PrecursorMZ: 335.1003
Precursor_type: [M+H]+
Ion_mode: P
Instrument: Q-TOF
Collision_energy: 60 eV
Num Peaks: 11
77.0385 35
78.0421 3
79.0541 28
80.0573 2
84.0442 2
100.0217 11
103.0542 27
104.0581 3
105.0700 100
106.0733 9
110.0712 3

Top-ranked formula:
C15H18N4OS2
What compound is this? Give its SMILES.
n1nc(NC2CC2)sc1SCC(=O)NC(C)c1ccccc1
